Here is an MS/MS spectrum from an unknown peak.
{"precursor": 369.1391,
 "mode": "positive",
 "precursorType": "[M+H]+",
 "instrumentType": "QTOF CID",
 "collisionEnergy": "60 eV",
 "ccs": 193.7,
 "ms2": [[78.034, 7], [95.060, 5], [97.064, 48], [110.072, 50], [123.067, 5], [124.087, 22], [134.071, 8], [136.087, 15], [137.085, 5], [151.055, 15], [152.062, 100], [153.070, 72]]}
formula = C19H20N4O2S
name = N-{2-methyl-5H,6H,7H,8H-[1,2,4]triazolo[1,5-a]pyridin-6-yl}-[1,1'-biphenyl]-4-sulfonamide
smiles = Cc1nc2n(n1)CC(NS(=O)(=O)c1ccc(-c3ccccc3)cc1)CC2
